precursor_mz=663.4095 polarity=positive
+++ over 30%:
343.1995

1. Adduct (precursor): [2M+Na]+
2. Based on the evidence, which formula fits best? C18H28N2O3
3. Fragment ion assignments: 343.1995 C18H28N2NaO3+
4. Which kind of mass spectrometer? Bruker timsTOF Pro 2
5. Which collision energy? 20 eV
6. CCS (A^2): 273.1
